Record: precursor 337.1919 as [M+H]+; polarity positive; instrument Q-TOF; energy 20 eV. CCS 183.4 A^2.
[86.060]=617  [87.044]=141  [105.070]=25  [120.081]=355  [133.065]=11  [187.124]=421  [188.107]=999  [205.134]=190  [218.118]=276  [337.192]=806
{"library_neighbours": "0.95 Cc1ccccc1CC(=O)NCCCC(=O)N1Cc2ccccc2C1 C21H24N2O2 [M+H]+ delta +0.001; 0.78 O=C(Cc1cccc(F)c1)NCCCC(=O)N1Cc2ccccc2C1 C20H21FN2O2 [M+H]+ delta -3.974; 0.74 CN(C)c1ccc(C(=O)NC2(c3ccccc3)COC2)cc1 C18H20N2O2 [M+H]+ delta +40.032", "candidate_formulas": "C13H26ClFN6O (+1.7 ppm), C21H24N2O2 (+2.5 ppm), C16H24F4N2O (+6.4 ppm); 32 CHNOPSFCl formulas within 10 ppm", "formula": "C21H24N2O2", "groups": "amide; benzene ring", "smiles": "O=C(CCc1ccccc1)NCCCC(=O)N1Cc2ccccc2C1"}
